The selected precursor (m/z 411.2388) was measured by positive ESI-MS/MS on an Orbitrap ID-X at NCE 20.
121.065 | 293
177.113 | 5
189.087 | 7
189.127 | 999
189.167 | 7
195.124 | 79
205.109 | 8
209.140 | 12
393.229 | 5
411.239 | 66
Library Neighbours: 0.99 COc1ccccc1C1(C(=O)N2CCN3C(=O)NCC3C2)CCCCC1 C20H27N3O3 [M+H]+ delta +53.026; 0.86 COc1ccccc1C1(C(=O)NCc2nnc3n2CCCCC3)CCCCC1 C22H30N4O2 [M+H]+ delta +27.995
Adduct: [M+H]+
Neutral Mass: 410.2318
Formula: C23H30N4O3
Smiles: COc1ccccc1C1(C(=O)NC2CCCN(c3ccn(C)n3)C2=O)CCCCC1
